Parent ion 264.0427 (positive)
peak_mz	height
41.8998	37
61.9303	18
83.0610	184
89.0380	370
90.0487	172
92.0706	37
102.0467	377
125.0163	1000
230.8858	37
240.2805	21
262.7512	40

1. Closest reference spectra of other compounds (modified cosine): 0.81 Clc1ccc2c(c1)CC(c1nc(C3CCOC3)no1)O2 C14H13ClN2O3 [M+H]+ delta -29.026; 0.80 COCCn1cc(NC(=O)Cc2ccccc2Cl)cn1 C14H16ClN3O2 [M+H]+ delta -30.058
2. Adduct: [M+H-H2O]+
3. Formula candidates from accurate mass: C13H12ClNO4 (+1.8 ppm), C12H7N7S (-8.5 ppm), C9H16NO5PS (-9.6 ppm); 42 CHNOPSFCl formulas within 10 ppm
4. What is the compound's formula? C13H12ClNO4
5. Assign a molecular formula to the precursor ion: C13H11ClNO3+
6. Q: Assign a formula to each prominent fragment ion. 125.0163 C7H6Cl+, 102.0467 C8H6+, 89.0380 C7H5+
7. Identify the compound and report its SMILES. O=C(NC1(C(=O)O)CC1)C1Cc2cc(Cl)ccc2O1
8. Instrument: Bruker timsTOF Pro 2
9. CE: 60 eV
10. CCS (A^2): 163.0
